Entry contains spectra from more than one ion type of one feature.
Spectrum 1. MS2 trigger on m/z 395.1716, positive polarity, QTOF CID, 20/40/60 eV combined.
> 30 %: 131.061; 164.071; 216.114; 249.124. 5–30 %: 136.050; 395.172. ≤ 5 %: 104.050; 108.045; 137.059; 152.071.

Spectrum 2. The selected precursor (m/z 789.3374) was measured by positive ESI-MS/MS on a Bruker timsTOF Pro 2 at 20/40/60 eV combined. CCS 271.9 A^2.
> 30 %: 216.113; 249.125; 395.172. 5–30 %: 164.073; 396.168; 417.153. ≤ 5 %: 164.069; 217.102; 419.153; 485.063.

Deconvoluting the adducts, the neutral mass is 394.1643 from 395.1716 as [M+H]+, 394.1651 from 789.3374 as [2M+H]+.
{"formula": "C21H22N4O4", "fragments": "from the [M+H]+ precursor, 249.124 C13H17N2O3+, 216.114 C12H14N3O+, 164.071 C9H10NO2+, 136.050 C6H6N3O+, 131.061 C8H7N2+", "smiles": "CCN(CC(=O)Nc1cccc(C#N)c1)CC(=O)Nc1ccc2c(c1)OCCO2"}
